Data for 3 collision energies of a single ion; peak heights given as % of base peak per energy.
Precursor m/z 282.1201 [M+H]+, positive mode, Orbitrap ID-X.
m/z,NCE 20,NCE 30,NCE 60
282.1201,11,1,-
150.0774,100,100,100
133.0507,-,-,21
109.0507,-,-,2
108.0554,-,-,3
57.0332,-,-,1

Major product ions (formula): 150.0774 C6H8N5+; 133.0507 C6H5N4+. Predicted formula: C11H15N5O4. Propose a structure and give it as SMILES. Nc1nc(C)nc2c1ncn2C1OC(CO)C(O)C1O. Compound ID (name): 2-Methyladenosine.
